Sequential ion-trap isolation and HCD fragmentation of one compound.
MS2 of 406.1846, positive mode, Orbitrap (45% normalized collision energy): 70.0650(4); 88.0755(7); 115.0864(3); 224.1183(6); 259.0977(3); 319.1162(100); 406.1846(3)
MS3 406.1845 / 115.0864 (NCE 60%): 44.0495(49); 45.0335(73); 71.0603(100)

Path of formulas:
C20H23F3N5O+, minus C15H12F3N3 gives C5H11N2O+
- Ion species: [M+H]+
- What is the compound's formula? C20H22F3N5O
- Write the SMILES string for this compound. Cc1cc(N2CCN(CCO)CC2)n2nc(C(F)(F)F)c(-c3ccccc3)c2n1
